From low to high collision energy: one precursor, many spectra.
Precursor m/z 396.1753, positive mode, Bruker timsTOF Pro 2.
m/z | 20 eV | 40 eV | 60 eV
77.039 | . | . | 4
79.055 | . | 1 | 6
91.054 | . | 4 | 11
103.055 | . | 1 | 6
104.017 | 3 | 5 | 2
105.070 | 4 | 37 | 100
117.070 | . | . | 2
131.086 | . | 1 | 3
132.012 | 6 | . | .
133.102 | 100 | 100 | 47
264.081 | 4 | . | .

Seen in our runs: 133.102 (C10H13+) tops the low-energy scan, 105.070 (C8H9+) tops the high-energy scan.
Adduct	[M+H]+
Fragments	133.102 C10H13+; 105.070 C8H9+; 91.054 C7H7+
Formula	C22H25N3O2S
Smiles	CCc1ccc(C(C)NC(=O)CSCc2nc(-c3ccccc3C)no2)cc1
Name	N-[1-(4-ethylphenyl)ethyl]-2-({[3-(2-methylphenyl)-1,2,4-oxadiazol-5-yl]methyl}sulfanyl)acetamide
